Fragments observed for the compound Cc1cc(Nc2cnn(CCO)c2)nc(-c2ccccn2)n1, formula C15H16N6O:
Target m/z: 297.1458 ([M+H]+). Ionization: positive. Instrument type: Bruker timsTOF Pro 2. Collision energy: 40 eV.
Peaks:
#1 105.0457: 0.20
#2 170.0721: 0.28
#3 176.0829: 0.30
#4 199.0984: 1.00
#5 226.1098: 0.27
#6 253.1208: 0.40
#7 265.1205: 0.24
#8 297.1465: 0.51
Collision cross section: 173.5
